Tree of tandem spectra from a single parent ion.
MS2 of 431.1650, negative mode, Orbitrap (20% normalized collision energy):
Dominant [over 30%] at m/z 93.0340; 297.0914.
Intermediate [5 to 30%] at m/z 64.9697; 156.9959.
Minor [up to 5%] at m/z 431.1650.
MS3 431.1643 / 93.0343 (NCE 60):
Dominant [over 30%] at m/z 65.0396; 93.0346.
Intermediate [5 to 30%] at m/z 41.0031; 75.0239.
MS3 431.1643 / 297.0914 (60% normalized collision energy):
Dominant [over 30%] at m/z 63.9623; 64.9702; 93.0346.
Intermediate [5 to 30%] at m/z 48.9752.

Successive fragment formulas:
C22H27N2O5S-, minus C16H22N2O4S gives C6H5O-
C22H27N2O5S-, minus C9H10O gives C13H17N2O4S-
Q: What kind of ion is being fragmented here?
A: [M-H]-
Q: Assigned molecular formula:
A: C22H28N2O5S
Q: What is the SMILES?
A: C1CN(C(=O)Oc2ccccc2)CCC1CNS(=O)(=O)CCc1ccc(OC)cc1
